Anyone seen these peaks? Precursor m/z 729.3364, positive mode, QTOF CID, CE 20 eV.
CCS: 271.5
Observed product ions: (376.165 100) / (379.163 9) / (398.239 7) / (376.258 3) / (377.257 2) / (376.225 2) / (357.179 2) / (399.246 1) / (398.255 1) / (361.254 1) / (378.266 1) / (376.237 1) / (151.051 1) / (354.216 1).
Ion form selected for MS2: [2M+Na]+. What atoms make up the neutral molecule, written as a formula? C20H23N3O3. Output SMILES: Cc1ccc(C(=O)N2CCC(NC(=O)c3cc(C4CC4)on3)CC2)cc1.
